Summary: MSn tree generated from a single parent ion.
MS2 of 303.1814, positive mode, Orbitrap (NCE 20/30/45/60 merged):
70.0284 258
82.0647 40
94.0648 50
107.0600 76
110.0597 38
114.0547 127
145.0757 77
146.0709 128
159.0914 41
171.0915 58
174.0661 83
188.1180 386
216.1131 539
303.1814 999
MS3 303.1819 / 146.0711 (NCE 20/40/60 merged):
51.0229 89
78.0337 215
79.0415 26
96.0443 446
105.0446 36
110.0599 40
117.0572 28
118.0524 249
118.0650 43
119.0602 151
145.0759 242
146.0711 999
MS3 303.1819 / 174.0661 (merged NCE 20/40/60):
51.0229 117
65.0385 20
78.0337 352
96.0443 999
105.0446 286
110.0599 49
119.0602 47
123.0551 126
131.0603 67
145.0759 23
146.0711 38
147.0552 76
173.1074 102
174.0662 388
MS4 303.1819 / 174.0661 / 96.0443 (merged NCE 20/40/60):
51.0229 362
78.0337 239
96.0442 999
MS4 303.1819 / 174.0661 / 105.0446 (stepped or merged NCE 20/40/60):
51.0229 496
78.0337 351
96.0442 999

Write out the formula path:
C16H23N4O2+, minus C8H15NO2 gives C8H8N3+
Question: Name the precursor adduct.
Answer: [M+H]+
Question: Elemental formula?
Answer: C16H22N4O2
Question: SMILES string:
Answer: C1CN(C(=O)N2CCC3CN(c4ccccn4)CC32)CCO1
